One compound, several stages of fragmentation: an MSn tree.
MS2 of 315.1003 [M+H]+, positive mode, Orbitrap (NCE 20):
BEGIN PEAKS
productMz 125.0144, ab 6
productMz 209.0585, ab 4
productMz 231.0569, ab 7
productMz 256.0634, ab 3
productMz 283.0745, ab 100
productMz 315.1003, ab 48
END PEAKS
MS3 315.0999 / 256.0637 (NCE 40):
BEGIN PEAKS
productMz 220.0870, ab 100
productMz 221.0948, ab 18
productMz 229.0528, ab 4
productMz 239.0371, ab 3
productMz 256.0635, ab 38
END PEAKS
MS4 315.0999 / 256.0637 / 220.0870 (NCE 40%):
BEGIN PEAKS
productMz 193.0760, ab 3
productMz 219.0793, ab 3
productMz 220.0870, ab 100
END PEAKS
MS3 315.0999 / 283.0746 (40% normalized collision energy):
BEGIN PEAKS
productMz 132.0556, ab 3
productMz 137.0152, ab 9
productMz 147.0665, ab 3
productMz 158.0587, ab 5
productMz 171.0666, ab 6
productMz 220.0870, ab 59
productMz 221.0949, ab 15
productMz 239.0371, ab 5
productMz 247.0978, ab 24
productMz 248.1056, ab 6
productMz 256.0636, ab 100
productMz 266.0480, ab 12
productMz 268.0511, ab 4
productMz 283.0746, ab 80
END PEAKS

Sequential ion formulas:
C16H16ClN4O+, minus CH4O gives C15H12ClN4+
1. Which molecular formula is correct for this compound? C16H15ClN4O
2. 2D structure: COC(CNc1ncnc2ncccc12)c1ccccc1Cl
